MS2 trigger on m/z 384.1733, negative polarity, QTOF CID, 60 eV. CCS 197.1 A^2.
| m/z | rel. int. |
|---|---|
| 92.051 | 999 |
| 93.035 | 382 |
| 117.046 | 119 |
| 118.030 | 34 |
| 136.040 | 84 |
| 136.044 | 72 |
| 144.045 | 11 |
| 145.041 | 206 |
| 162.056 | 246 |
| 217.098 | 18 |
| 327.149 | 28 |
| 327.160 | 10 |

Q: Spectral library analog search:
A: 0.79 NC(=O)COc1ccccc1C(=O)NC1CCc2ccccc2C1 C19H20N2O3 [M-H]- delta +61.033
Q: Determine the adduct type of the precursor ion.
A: [M-H]-
Q: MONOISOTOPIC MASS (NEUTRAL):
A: 385.1802
Q: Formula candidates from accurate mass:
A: C15H32ClN3O4S (+1.0 ppm), C21H24FN3O3 (+1.1 ppm), C18H25F2N3O4 (-1.9 ppm), C16H28ClN7S (-2.5 ppm), C18H28ClF4NO (+2.7 ppm); 75 CHNOPSFCl formulas within 10 ppm
Q: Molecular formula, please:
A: C21H24FN3O3
Q: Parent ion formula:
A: C21H23FN3O3-
Q: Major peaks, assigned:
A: 162.056 C9H8NO2-; 145.041 C8H5N2O-; 136.040 C7H6NO2-
Q: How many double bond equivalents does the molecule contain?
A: 11
Q: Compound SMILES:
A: NC(=O)COc1ccccc1C(=O)NC1CCN(Cc2ccc(F)cc2)CC1
Q: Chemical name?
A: 2-(carbamoylmethoxy)-N-{1-[(4-fluorophenyl)methyl]piperidin-4-yl}benzamide
